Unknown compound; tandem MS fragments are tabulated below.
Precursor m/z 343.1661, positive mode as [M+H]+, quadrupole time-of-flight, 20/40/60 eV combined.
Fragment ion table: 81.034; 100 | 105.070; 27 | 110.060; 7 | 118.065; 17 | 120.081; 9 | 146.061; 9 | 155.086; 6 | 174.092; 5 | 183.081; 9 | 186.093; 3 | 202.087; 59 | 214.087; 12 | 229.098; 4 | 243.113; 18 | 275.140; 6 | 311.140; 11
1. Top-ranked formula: C19H22N2O4
2. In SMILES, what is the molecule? COCc1ccccc1CNC(=O)C1CC(=O)N(Cc2ccco2)C1
